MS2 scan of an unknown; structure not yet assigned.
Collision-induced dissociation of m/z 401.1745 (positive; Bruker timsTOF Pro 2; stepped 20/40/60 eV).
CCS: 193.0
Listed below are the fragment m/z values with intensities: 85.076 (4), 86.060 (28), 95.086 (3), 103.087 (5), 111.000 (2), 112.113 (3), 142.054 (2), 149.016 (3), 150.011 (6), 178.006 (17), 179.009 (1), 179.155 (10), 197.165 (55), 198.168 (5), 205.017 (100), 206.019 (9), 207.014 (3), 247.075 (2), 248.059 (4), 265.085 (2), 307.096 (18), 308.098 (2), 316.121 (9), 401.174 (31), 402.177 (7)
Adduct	[M+H]+
Formula	C21H25ClN4O2
Smiles	CC(=O)N1CCN(C(=O)c2c[nH]nc2-c2cccc(Cl)c2)CC12CCCCC2
